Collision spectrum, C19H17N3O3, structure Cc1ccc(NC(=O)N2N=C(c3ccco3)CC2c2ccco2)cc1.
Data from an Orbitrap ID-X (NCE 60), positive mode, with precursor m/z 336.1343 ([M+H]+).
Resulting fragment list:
   Ion m/z     I(rel)        ion
================================
  158.0597         40   C10H8NO+
  157.0518         28   C10H7NO+
  135.0549        504   C7H7N2O+
  130.0647        175
  122.0233        108   C6H4NO2+
  121.0280         66    C7H5O2+
  108.0440         38    C6H6NO+
  107.0599       1000    C6H7N2+
  103.0538         50
   80.0491        541     C5H6N+
   67.0413         31     C4H5N+
   65.0383         30      C5H5+
